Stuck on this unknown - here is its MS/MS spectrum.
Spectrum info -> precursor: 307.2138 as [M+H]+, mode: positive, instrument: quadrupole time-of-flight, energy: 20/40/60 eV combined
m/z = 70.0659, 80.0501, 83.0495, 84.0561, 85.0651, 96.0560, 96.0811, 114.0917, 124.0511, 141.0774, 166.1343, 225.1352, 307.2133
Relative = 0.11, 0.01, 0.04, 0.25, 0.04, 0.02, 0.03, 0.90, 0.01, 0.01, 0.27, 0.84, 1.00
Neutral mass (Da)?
306.2056
Elemental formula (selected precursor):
C16H27N4O2+
Give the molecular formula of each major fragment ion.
225.1352 C10H17N4O2+; 166.1343 C9H16N3+; 114.0917 C6H12NO+; 84.0561 C3H6N3+; 70.0659 C4H8N+
What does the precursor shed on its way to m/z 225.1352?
C6H10
Which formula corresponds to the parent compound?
C16H26N4O2
Unsaturation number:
6
Top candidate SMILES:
O=C(CNCC1CCCO1)Nc1ccnn1C1CCCCC1
